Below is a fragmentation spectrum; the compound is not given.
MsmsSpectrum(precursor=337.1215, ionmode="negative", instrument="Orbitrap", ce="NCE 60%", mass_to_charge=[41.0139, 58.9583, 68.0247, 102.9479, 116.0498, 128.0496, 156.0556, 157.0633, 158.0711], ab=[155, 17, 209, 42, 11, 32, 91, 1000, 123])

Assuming [M-H]-, subtracting the adduct gives 337.1215 + 1.0073 = 338.1288 Da for the neutral.
Mass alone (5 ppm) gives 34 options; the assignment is C19H19ClN4, error -3.1 ppm, RDBE 12.
Can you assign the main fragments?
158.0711 C9H8N3-, loss of C10H10ClN
157.0633 C9H7N3-, loss of C10H11ClN
156.0556 C9H6N3-, loss of C10H12ClN
128.0496 C9H6N-, loss of C10H12ClN3
68.0247 C2H2N3-, loss of C17H16ClN
Assign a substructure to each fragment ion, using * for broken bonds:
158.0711 *C(c1ccccc1)c1ncn[nH]1
157.0633 *C(c1ccccc1)c1ncn[nH]1
156.0556 *C(c1ccccc1)c1ncn[nH]1
68.0247 *c1ncn[nH]1
Solution: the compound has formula C19H19ClN4 and SMILES Clc1cccc(C2(CNC(c3ccccc3)c3ncn[nH]3)CC2)c1.
